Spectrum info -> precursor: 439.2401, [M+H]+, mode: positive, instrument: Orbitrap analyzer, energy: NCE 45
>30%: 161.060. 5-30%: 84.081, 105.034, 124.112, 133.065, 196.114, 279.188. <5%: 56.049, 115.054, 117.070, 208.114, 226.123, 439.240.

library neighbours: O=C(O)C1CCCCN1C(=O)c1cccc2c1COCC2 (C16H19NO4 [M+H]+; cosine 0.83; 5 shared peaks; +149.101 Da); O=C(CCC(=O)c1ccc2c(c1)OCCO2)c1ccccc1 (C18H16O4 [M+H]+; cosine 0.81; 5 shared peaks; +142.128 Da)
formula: C26H31FN2O3
precursor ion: C26H32FN2O3+
fragments: 279.188 C16H24FN2O+; 196.114 C11H15FNO+; 161.060 C10H9O2+; 133.065 C9H9O+; 124.112 C8H14N+; 105.034 C7H5O+; 84.081 C5H10N+
smiles: O=C(CCC(=O)N1CCC(N2CCC(Oc3ccccc3F)CC2)CC1)c1ccccc1
